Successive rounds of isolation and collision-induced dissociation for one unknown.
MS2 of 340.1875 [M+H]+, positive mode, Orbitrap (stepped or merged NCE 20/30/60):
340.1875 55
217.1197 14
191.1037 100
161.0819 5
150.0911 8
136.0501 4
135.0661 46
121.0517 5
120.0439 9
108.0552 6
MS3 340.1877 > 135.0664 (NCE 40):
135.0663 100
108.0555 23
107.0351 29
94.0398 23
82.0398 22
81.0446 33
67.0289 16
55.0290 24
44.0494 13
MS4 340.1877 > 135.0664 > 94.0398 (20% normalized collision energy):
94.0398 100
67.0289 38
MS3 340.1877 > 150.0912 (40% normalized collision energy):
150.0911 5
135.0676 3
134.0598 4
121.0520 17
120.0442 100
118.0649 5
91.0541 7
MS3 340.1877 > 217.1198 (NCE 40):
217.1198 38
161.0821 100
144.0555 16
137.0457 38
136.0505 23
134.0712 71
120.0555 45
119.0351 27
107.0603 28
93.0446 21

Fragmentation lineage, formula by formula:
C17H22N7O+ -(C8H10N6)-> C9H12NO+
C17H22N7O+ -(C7H9NO)-> C10H13N6+
1. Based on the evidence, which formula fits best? C17H21N7O
2. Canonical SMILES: CCn1nnc2c(N3CCN(c4ccccc4OC)CC3)ncnc21
